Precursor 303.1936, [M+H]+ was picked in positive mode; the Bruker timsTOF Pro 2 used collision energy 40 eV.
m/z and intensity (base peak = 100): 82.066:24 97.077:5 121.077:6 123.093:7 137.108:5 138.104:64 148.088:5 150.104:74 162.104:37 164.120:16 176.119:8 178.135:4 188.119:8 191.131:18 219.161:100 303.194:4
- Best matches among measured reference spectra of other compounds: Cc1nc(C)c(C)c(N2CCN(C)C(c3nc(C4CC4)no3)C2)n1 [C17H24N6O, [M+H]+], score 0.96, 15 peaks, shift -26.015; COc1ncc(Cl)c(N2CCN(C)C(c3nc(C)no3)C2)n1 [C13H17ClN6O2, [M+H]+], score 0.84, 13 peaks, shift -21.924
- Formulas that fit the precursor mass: C17H25F3O (+1.9 ppm), C15H22N6O (+2.7 ppm), C17H31ClS (+9.3 ppm); 17 CHNOPSFCl formulas within 10 ppm
- Elemental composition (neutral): C15H22N6O
- Annotated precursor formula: C15H23N6O+
- SMILES: Cc1noc(C2CN(c3nc(C)nc(C)c3C)CCN2C)n1
- So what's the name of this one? 2,4,5-trimethyl-6-[4-methyl-3-(3-methyl-1,2,4-oxadiazol-5-yl)piperazin-1-yl]pyrimidine
